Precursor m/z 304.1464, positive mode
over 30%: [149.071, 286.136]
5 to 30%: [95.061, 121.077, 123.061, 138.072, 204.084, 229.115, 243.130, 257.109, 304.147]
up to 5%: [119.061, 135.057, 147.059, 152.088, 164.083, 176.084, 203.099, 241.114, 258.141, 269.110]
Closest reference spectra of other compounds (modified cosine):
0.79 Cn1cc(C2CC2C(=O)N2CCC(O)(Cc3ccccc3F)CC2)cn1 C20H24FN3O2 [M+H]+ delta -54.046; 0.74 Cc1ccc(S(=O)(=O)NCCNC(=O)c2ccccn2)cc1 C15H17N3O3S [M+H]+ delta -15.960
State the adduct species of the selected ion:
[M+H]+
Suggest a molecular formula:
C16H18FN3O2
Mass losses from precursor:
H2O (water) to 286.136
Double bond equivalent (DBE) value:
9
Structure, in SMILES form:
Cn1cc(C2CC2C(=O)NCc2ccc(CO)c(F)c2)cn1
Instrument:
Bruker timsTOF Pro 2
Which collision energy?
20 eV
Collision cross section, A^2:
163.6
